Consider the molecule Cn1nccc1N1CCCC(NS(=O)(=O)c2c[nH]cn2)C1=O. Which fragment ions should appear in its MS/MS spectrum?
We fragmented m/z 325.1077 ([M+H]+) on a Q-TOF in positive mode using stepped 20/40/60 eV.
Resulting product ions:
{"x": [83.0611, 87.0017, 96.0562, 98.0720, 99.0559, 108.0562, 110.0720, 114.9965, 130.9918, 135.0797, 148.0875, 149.0953, 150.1035, 165.1143, 177.1140, 193.1092, 195.1246, 257.0708, 325.1083],
 "i": [3, 2, 2, 4, 4, 5, 9, 6, 6, 2, 3, 2, 54, 30, 3, 47, 19, 3, 100]}
